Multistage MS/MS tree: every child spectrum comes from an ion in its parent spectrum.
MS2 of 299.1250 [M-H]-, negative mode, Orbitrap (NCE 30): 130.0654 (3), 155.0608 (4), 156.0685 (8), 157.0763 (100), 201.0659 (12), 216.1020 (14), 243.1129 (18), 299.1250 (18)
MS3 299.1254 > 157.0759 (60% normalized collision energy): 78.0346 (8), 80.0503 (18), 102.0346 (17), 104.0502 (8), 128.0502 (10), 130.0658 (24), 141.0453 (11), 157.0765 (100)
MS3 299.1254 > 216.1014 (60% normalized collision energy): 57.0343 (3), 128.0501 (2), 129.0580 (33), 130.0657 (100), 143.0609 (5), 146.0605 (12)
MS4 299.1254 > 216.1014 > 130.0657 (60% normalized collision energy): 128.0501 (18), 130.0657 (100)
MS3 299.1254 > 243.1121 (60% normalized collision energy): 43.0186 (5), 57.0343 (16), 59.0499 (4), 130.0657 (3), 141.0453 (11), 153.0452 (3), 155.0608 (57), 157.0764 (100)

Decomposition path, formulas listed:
C14H15N6O2- -(C2H2NO)-> C12H13N5O-
{"formula": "C14H16N6O2", "smiles": "n1nnc2n1C(c1cccnc1)C(C(=O)OC(C)C)=C(C)N2"}
